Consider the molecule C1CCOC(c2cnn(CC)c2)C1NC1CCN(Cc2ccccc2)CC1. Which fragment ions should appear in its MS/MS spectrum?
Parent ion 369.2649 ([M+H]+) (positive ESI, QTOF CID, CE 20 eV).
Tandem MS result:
91.0546 3
146.0966 19
172.1124 22
174.1283 45
179.1184 70
191.1548 16
236.1757 4
369.2654 100
CCS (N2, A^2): 189.1
